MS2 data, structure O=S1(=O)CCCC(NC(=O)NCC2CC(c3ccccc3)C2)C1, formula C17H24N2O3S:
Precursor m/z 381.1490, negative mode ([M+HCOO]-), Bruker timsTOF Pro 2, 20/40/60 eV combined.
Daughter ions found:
(78.9863, 8) CH3O2S-;(93.0018, 10) C2H5O2S-;(131.0168, 8) C5H7O2S-;(148.0441, 3) C5H10NO2S-;(203.1190, 28) C12H15N2O-;(229.1347, 4) C14H17N2O-;(335.1441, 100) C17H23N2O3S-;(381.1495, 23)
Collision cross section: 194.2
